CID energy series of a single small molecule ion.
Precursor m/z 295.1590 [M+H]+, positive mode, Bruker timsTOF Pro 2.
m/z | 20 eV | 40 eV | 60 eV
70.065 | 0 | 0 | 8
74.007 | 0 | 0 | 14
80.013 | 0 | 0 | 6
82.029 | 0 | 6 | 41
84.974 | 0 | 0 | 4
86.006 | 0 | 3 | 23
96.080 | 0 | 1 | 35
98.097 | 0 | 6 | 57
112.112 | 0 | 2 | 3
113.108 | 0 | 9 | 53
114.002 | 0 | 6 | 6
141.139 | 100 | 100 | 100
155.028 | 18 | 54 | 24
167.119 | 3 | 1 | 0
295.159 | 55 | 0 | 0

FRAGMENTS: 155.028 C6H7N2OS+, 141.139 C8H17N2+, 113.108 C6H13N2+, 98.097 C6H12N+, 96.080 C6H10N+, 82.029 C4H4NO+
FORMULA: C14H22N4OS
SMILES: C1CC2CCN(C(=O)c3c(C)nsc3NC)CC1N2C
NAME: N,3-dimethyl-4-{9-methyl-3,9-diazabicyclo[4.2.1]nonane-3-carbonyl}-1,2-thiazol-5-amine
